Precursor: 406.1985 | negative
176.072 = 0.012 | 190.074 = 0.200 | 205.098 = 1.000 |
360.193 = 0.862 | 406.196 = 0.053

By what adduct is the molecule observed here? [M+HCOO]-. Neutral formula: C19H27N3O4. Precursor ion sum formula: C20H28N3O6-. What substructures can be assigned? ester; methoxy; urea; pyridine. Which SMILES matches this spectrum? C1(NC(=O)NCc2ccc(C(=O)OC)c(C3CC3)n2)CCCCC1OC. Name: methyl 2-cyclopropyl-6-[({[(1S,2S)-2-methoxycyclohexyl]carbamoyl}amino)methyl]pyridine-3-carboxylate. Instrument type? Bruker timsTOF Pro 2. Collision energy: stepped 20/40/60 eV. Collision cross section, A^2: 222.9.
